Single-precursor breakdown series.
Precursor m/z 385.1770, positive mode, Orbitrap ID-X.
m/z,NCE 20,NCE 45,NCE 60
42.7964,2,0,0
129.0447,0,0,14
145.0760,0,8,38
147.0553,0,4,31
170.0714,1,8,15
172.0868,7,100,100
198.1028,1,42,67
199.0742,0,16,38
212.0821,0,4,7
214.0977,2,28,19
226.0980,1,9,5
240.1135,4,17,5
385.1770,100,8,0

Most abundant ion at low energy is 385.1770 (C22H21N6O+); at high energy it is 172.0868 (C10H10N3+).
Adduct: [M+H]+
Formula: C22H20N6O
Smiles: O=c1cc(N2CCN(c3cnc4ccccc4n3)CC2)c(-c2ccccc2)n[nH]1
